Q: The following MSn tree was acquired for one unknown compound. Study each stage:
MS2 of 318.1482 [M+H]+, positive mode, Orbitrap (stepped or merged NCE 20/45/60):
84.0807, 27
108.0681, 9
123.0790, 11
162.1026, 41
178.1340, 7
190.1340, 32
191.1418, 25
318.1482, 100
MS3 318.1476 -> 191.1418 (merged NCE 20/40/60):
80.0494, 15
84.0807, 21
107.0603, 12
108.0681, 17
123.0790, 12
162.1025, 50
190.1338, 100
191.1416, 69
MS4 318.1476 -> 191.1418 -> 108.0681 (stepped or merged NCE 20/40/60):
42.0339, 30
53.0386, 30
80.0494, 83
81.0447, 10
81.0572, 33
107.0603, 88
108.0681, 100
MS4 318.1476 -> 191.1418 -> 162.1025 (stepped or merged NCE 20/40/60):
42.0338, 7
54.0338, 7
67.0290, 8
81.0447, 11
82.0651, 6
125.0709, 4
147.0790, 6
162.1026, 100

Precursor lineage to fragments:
C16H21ClN5+ -(C5H4ClN2)-> C11H17N3+ -(C5H9N)-> C6H8N2+
C16H21ClN5+ -(C5H4ClN2)-> C11H17N3+ -(C2H5)-> C9H12N3+
Formula: C16H20ClN5
Smiles: Cc1cc(CNc2ccc(Cl)cn2)nc(N2CCCCC2)n1
